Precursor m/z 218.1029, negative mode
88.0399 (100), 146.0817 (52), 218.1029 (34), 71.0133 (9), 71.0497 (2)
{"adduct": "[M-H]-", "candidate_formulas": "C9H17NO5 (-2.3 ppm), C5H13F4N5 (-2.4 ppm), C10H18FNOS (+3.9 ppm)", "formula": "C9H17NO5", "class": "Organic oxygen compounds > Organooxygen compounds > Alcohols and polyols", "np_class": "Amino acids and Peptides > Small peptides > Dipeptides", "smiles": "CC(C)(CO)C(O)C(=O)NCCC(=O)O", "name": "pantothenic acid", "reported_from": "Caenorhabditis elegans", "instrument": "Orbitrap ID-X", "collision_energy": "20% (normalized)"}
